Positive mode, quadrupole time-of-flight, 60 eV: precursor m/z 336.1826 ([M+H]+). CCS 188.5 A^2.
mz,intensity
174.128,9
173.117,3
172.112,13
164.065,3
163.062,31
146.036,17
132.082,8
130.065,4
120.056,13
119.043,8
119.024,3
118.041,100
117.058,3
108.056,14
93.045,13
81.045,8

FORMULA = C19H21N5O
SMILES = CC(NC(=O)c1ccc2nncn2c1)c1cccc(N2CCCC2)c1
